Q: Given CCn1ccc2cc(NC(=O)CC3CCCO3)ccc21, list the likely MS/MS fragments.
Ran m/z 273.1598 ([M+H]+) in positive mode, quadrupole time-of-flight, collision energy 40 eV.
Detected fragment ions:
Tall, > 30 %: 161.108 [C10H13N2+], 159.092 [C10H11N2+], 132.069 [C8H8N2+]
Medium, 5–30 %: 144.081 [C10H10N+], 71.049 [C4H7O+]
Collision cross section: 168.2
